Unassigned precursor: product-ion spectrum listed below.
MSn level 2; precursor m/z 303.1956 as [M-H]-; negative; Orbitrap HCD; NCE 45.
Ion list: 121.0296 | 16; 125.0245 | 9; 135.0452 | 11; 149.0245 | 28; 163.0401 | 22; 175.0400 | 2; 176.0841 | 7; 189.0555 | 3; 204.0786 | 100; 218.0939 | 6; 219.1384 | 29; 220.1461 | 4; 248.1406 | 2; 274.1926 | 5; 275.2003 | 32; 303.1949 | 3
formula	C19H28O3
class	Prenol lipids / Quinone and hydroquinone lipids
name	Flavoglaucin
smiles	C(=O)c1c(O)c(CC=C(C)C)cc(O)c1CCCCCCC
main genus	Aspergillus
